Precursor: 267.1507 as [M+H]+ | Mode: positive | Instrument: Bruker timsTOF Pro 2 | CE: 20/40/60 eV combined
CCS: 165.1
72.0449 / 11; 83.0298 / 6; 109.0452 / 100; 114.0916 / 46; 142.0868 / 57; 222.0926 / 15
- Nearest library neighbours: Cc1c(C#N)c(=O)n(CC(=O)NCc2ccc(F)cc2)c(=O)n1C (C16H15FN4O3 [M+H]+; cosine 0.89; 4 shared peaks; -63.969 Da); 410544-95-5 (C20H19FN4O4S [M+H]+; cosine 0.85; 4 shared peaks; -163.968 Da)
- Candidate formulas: C15H23O2P (-0.5 ppm), C14H19FN2O2 (+1.4 ppm), C9H22N4O3S (+8.1 ppm); 12 CHNOPSFCl formulas within 10 ppm
- Formula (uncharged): C14H19FN2O2
- Give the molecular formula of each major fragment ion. 222.0926 C12H13FNO2+, 142.0868 C7H12NO2+, 114.0916 C6H12NO+, 109.0452 C7H6F+, 72.0449 C3H6NO+
- 2D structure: CN(C)C(=O)CCCC(=O)NCc1ccc(F)cc1
- Name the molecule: N'-[(4-fluorophenyl)methyl]-N,N-dimethylpentanediamide
